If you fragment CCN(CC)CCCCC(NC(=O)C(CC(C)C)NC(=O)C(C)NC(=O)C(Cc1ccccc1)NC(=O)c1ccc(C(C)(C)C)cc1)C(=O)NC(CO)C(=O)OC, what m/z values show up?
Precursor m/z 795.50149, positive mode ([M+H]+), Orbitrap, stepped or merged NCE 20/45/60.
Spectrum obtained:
HIGH, 30-100%:
161.09626
MID, 5-30%:
308.16540 / 280.17044 / 86.09625 / 84.08064
LOW, 0-5%:
304.22418 / 281.22342 / 213.16017 / 146.07261 / 105.06976 / 74.09631
